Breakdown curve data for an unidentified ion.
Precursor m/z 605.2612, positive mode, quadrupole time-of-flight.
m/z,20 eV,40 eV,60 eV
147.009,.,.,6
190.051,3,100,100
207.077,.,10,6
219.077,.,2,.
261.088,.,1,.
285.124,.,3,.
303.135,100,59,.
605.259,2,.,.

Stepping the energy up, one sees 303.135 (C16H19N2O4+) lose its lead to 190.051 (C10H8NO3+).
{"adduct": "[2M+H]+", "formula": "C16H18N2O4", "name": "rac-7-[(1R,6R)-6-hydroxy-3-azabicyclo[4.1.0]heptane-3-carbonyl]-2,3,4,5-tetrahydro-1,4-benzoxazepin-5-one", "smiles": "O=C1NCCOc2ccc(C(=O)N3CCC4(O)CC4C3)cc21"}
